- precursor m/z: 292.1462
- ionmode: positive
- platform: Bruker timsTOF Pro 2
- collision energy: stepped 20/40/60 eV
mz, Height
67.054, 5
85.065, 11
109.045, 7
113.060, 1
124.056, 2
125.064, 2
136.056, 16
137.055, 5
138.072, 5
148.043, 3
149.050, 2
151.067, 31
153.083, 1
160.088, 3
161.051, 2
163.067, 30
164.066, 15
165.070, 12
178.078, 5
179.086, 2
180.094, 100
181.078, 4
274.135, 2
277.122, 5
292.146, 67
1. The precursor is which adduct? [M+H]+
2. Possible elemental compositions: C12H19F2N3O3 (-1.8 ppm), C15H18FN3O2 (+2.1 ppm), C12H22ClF4N (+4.2 ppm), C9H20F3N3O4 (-5.7 ppm); 18 CHNOPSFCl formulas within 10 ppm
3. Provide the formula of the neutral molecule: C15H18FN3O2
4. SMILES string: Cc1c(F)cccc1NCc1noc(C2CCOCC2)n1
5. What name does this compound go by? 3-fluoro-2-methyl-N-{[5-(oxan-4-yl)-1,2,4-oxadiazol-3-yl]methyl}aniline
